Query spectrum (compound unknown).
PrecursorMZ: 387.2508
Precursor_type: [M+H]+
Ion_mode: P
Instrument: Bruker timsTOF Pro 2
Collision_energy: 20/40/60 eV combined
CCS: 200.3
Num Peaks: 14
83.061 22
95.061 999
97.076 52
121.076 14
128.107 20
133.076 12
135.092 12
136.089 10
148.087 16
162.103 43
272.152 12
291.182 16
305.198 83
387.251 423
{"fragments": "305.198 C16H25N4O2+, 162.103 C9H12N3+, 97.076 C5H9N2+, 95.061 C5H7N2+", "formula": "C20H30N6O2", "rdbe": "9", "smiles": "Cn1cc(C2CN(Cc3cncn3C)CC2C(=O)N2CCOCC2(C)C)cn1"}
